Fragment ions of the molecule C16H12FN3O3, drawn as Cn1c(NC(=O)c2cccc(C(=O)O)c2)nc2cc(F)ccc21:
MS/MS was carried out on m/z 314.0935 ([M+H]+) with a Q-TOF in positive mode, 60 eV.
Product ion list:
+++, >30% | 149.0238	121.0289
++, 5-30% | 103.0180	93.0338	75.0232
+, <5% | 149.0349	65.0389
CCS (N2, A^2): 172.7
